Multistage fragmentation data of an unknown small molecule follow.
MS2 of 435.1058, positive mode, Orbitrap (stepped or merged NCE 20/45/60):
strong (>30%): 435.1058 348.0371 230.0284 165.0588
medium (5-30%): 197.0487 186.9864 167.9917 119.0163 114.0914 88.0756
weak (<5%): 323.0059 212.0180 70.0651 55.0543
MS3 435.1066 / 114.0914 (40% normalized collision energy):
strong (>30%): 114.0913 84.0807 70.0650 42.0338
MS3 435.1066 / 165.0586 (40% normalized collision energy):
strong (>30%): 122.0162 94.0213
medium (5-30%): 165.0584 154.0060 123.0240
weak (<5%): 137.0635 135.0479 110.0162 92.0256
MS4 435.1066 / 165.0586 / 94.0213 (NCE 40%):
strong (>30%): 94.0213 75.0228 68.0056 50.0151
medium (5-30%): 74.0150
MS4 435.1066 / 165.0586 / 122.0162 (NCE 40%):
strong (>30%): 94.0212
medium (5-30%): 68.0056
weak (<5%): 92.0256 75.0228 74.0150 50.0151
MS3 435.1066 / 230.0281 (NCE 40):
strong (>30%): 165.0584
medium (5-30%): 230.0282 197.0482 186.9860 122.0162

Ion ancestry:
C17H24FN2O6S2+, minus C11H12FNO5S2 gives C6H12NO+
C17H24FN2O6S2+, minus C8H15NO3S gives C9H9FNO3S+
Which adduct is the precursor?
[M+H]+
What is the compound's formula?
C17H23FN2O6S2
Any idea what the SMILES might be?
C1(S(=O)(=O)c2ccc(F)c(C(=O)NCCN3CCOCC3)c2)CCS(=O)(=O)C1
